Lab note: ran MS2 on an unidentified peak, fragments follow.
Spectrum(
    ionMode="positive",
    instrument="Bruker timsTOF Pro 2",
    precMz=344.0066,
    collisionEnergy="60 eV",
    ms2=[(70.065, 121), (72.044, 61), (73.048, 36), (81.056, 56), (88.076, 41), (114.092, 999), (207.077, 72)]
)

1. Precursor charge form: [M+H]+
2. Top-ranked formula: C12H14BrN3O2S
3. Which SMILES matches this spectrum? C=CCN(CCO)Cc1nc(-c2cc(Br)cs2)no1
